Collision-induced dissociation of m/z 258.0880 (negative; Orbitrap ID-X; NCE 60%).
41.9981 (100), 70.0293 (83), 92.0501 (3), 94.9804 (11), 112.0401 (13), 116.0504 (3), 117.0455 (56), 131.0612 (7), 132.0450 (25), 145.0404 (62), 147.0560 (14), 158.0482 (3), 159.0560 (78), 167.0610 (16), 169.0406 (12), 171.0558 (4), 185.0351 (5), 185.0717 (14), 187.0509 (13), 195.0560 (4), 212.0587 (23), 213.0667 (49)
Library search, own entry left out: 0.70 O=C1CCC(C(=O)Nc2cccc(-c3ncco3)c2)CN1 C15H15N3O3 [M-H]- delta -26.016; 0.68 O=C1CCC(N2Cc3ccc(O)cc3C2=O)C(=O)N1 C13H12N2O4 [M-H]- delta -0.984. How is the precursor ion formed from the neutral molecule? [M-H]-. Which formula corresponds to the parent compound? C13H13N3O3. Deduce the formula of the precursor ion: C13H12N3O3-. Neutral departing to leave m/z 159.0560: C4H5NO2. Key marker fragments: 41.9981 = cyanate. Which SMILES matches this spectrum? Nc1cccc2c1CN(C1CCC(=O)NC1=O)C2=O. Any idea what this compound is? Lenalidomide.
